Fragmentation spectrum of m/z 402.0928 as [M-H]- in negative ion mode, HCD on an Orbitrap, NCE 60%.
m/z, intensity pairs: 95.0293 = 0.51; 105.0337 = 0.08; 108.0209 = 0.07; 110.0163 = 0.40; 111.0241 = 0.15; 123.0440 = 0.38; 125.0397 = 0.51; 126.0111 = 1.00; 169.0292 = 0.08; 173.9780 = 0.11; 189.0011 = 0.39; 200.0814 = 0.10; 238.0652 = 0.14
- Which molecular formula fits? C19H18FN3O4S
- Elucidated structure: COc1ccc(-c2ccc(C)c(NS(=O)(=O)c3ccc(OC)c(F)c3)c2)nn1
